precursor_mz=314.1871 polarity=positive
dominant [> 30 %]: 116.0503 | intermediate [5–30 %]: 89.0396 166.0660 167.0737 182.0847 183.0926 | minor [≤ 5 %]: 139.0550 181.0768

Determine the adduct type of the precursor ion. [M+H]+. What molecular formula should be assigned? C18H23N3O2. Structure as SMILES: COC1CC(C(=O)N2CCCC2)N(Cc2ccccc2C#N)C1. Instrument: Bruker timsTOF Pro 2. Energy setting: 60 eV. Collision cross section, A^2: 171.5.
